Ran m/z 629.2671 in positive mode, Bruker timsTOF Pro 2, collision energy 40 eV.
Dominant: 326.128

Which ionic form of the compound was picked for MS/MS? [2M+Na]+. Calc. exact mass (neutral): 303.1383. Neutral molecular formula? C16H18FN3O2.
